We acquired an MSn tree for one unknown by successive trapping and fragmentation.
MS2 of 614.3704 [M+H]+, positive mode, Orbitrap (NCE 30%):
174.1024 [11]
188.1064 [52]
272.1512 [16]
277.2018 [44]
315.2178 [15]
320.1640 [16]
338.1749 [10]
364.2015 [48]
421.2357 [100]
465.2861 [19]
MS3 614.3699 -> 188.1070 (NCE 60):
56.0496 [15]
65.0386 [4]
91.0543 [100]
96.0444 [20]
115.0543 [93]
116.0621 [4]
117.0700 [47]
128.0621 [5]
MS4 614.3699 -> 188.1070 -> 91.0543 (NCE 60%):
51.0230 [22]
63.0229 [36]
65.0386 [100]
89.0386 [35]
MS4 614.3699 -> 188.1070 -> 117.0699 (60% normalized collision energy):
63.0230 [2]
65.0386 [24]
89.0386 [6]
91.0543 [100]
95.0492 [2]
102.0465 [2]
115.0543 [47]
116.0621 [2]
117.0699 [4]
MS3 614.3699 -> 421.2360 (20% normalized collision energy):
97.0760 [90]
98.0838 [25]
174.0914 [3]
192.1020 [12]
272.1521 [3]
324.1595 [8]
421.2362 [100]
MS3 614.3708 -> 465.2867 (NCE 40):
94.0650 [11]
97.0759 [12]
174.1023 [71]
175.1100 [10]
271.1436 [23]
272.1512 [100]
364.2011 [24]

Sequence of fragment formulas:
C36H48N5O4+ -(C24H34N4O3)-> C12H14NO+ -(C5H7NO)-> C7H7+
C36H48N5O4+ -(C24H34N4O3)-> C12H14NO+ -(C3H5NO)-> C9H9+
C36H48N5O4+ -(C9H11NO)-> C27H37N4O3+
{"formula": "C36H47N5O4", "name": "indinavir", "smiles": "CC(C)(C)NC(=O)C1CN(Cc2cccnc2)CCN1CC(O)CC(Cc1ccccc1)C(=O)NC1c2ccccc2CC1O"}
